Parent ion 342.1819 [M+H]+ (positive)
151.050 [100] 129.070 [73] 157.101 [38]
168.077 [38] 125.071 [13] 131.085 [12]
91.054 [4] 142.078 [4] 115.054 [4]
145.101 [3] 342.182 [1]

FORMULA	C19H23N3O3
FRAGMENTS	157.101 C12H13+; 151.050 C7H7N2O2+; 129.070 C10H9+
DIAGNOSTIC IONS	91.054 = benzyl/tropylium
SMILES	COc1ccc(NC(=O)NC(CC2CCOC2)c2ccccc2)cn1
INSTRUMENT	Orbitrap ID-X
COLLISION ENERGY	NCE 30
